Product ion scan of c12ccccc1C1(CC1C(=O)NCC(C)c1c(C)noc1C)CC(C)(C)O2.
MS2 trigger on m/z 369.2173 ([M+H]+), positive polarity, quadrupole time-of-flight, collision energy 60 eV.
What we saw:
77.0391 | 14 C6H5+; 81.0577 | 10 C5H7N+; 96.0812 | 22 C6H10N+; 103.0546 | 38 C8H7+; 107.0496 | 10 C7H7O+; 131.0495 | 100 C9H7O+; 145.0650 | 14 C10H9O+; 158.0727 | 11 C11H10O+
CCS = 178.9
